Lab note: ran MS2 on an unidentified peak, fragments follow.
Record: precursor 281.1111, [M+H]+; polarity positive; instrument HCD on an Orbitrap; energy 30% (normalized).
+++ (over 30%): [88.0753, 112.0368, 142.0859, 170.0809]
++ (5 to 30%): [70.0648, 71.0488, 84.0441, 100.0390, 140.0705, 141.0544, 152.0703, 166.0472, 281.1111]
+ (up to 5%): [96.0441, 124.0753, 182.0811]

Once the [M+H]+ adduct is accounted for, M = 281.1111 - 1.0073 = 280.1038 Da.
Q: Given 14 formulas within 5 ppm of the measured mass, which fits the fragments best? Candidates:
C11H15F3N2O3 +1.2 ppm, 100%
C9H12N8O3 +2.1 ppm, 100%
C7H14F2N8S +2.9 ppm, 46%
C9H20N4O2S2 +3.8 ppm, 60%
C8H17ClN6O3 -4.4 ppm, 78%
While C11H15F3N2O3 and C9H12N8O3 explain an equal share of the peaks, the assignment goes to C11H15F3N2O3 (+1.2 ppm, RDBE 4).
The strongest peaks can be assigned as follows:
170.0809 C8H12NO3+, loss of C3H4F3N
166.0472 C6H7F3NO+, loss of C5H9NO2
142.0859 C7H12NO2+, loss of C4H4F3NO
112.0368 C3H5F3N+, loss of C8H11NO3
100.0390 C4H6NO2+, loss of C7H10F3NO
88.0753 C4H10NO+, loss of C7H6F3NO2
84.0441 C4H6NO+, loss of C7H10F3NO2
71.0488 C4H7O+, loss of C7H9F3N2O2
70.0648 C4H8N+, loss of C7H8F3NO3; pyrrolinium (proline/pyrrolidine immonium)
Each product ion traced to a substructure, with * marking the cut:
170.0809 *C(=O)CC(*)C(=O)N1CC(CO)C1
166.0472 *C1CC(=O)N(CC(F)(F)F)C1
112.0368 *CN(*)CC(F)(F)F
88.0753 *N1CC(CO)C1
Record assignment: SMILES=O=C1CC(C(=O)N2CC(CO)C2)CN1CC(F)(F)F; formula=C11H15F3N2O3
